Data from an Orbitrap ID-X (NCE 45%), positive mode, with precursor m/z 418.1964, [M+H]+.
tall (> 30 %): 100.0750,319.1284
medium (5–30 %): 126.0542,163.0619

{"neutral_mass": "417.1900", "formula": "C21H27N3O6", "smiles": "COc1ccc(NC(=O)Cn2cc(OC)c(=O)cc2CN2CCOCC2)cc1OC"}
